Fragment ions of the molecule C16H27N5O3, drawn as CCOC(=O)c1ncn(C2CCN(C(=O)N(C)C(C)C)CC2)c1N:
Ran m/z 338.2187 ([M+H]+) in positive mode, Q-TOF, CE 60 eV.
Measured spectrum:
{67.056 : 3 C5H7+ | 82.067 : 4 C5H8N+ | 84.081 : 14 C5H10N+ | 94.041 : 4 C4H4N3+ | 100.076 : 65 C5H10NO+ | 110.036 : 100 C4H4N3O+ | 110.060 : 27 C6H8NO+ | 122.035 : 10 C5H4N3O+ | 136.014 : 8 C5H2N3O2+}
CCS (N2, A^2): 184.7
